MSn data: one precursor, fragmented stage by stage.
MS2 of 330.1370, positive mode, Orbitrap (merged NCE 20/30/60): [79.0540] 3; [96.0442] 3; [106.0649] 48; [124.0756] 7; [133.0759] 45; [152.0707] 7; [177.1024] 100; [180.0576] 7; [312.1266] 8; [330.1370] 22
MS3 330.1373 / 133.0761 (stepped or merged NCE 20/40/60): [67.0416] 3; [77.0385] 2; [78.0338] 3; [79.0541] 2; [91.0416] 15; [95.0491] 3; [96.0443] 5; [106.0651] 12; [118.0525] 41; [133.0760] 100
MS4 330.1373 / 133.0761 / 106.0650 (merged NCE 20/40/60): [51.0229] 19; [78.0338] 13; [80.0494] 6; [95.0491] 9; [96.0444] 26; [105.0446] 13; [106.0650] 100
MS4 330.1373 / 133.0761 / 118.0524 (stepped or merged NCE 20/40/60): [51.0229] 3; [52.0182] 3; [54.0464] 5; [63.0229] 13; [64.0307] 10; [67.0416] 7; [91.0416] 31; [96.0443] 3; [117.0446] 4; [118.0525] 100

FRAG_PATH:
C18H21ClN3O+, minus C10H12ClNO gives C8H9N2+, minus CHN gives C7H8N+
C18H21ClN3O+, minus C10H12ClNO gives C8H9N2+, minus CH3 gives C7H6N2+
ADDUCT	[M+H]+
FORMULA	C18H20ClN3O
SMILES	CCc1cccnc1C(=O)N1CCNCC1c1cccc(Cl)c1
